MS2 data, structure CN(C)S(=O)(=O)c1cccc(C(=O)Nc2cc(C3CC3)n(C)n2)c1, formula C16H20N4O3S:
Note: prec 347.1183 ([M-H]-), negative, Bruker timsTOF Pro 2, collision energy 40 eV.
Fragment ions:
m/z 63.963, Int. 0.05 = O2S- / m/z 64.971, Int. 0.11 = HO2S- / m/z 108.012, Int. 1.00 = C2H6NO2S- / m/z 184.046, Int. 0.12 = C8H10NO2S- / m/z 223.071, Int. 0.04 / m/z 239.106, Int. 0.18 / m/z 347.115, Int. 0.06
